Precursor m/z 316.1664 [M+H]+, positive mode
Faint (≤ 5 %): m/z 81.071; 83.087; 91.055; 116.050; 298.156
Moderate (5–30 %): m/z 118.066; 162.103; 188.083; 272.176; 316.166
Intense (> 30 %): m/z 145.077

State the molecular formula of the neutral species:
C17H21N3O3
Major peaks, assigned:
272.176 C16H22N3O+, 188.083 C10H10N3O+, 162.103 C9H12N3+, 145.077 C9H9N2+, 118.066 C8H8N+, 91.055 C7H7+
Which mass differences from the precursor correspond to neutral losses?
CO2 (carbon dioxide) to 272.176
Can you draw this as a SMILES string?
Cc1ccc2[nH]c(CNC(=O)C(C(=O)O)C3CCCC3)nc2c1
Best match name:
2-cyclopentyl-2-{[(5-methyl-1H-1,3-benzodiazol-2-yl)methyl]carbamoyl}acetic acid
Instrument:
Bruker timsTOF Pro 2
Collision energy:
stepped 20/40/60 eV
Collision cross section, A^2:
178.9
